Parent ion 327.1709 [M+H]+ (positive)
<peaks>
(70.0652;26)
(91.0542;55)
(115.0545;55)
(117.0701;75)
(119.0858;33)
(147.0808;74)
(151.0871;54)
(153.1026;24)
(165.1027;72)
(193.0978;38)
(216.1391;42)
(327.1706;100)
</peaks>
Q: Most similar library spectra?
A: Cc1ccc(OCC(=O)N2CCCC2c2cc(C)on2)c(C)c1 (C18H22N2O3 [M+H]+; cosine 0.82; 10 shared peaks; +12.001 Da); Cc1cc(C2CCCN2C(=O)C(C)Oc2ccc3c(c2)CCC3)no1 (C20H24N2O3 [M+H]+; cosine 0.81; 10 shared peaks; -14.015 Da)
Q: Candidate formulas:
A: C19H22N2O3 (+1.8 ppm), C9H20F6N6 (-5.3 ppm), C14H31ClN2S2 (+5.8 ppm), C17H21F3N2O (+9.3 ppm); 38 CHNOPSFCl formulas within 10 ppm
Q: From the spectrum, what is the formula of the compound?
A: C19H22N2O3
Q: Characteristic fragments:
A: 91.0542 = benzyl/tropylium, 70.0652 = pyrrolinium (proline/pyrrolidine immonium)
Q: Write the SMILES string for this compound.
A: C(=O)(COc1ccc2c(c1)CCC2)N1CCCC1c1cc(C)on1
Q: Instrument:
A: Bruker timsTOF Pro 2
Q: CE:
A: 20/40/60 eV combined
Q: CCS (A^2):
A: 182.9
